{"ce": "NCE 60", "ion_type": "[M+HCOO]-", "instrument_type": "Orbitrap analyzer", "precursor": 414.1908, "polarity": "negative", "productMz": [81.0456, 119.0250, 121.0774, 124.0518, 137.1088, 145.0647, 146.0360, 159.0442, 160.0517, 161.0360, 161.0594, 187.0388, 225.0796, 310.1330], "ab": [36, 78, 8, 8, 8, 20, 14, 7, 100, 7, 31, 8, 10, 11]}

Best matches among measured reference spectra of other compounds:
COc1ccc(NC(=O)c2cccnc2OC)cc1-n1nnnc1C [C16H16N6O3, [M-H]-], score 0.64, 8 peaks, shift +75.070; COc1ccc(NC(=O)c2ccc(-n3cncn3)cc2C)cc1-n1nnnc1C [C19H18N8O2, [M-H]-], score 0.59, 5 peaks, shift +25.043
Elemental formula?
C18H23N7O2
Putative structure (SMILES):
COc1ccc(NC(=O)c2cnn(C(C)(C)C)c2C)cc1-n1nnnc1C
